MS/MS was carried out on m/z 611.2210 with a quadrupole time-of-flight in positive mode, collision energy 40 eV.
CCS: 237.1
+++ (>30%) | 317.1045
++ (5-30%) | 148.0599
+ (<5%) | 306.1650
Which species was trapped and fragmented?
[2M+Na]+
Neutral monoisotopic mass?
294.1150
From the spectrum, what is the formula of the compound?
C13H18N4O2S
Assigned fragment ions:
317.1045 C13H18N4NaO2S+
